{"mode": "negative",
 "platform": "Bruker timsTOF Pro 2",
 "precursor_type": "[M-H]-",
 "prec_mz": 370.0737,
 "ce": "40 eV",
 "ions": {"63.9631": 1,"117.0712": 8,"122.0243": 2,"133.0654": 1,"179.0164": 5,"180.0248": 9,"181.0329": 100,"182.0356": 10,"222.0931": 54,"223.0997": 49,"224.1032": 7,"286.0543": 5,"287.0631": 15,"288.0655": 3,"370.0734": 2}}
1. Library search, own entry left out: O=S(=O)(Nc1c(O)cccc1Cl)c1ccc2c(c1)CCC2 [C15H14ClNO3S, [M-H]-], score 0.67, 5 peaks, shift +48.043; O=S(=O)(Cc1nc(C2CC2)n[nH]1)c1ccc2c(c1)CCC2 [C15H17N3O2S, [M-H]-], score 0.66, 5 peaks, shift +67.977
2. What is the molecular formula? C17H16F3NO3S
3. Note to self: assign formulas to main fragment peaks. 287.0631 C15H13NO3S-; 286.0543 C15H12NO3S-; 181.0329 C9H9O2S-; 179.0164 C9H7O2S-; 117.0712 C9H9-
4. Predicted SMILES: O=S(=O)(Nc1ccccc1OCC(F)(F)F)c1ccc2c(c1)CCC2
5. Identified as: N-[2-(2,2,2-trifluoroethoxy)phenyl]-2,3-dihydro-1H-indene-5-sulfonamide
